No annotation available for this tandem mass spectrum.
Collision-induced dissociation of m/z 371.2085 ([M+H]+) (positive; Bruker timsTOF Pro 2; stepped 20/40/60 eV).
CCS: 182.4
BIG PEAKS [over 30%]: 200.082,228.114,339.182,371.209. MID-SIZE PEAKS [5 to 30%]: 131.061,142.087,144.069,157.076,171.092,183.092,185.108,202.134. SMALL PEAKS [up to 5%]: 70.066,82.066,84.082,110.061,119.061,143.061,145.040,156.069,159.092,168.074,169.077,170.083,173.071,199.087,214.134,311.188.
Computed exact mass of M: 370.2005
What's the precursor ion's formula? C20H27N4O3+
What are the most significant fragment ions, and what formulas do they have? 339.182 C19H23N4O2+, 228.114 C13H14N3O+, 200.082 C11H10N3O+
Deduce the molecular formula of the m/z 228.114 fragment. C13H14N3O+
Parent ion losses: CH4O (methanol) to 339.182
Empirical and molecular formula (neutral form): C20H26N4O3
Equivalents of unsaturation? 10
Groups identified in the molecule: amide, methoxy, carbamate, pyridine, piperidine
Deduced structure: COC(=O)N1CCCC(C(=O)N2CCC(c3c[nH]c4ncccc34)CC2)C1
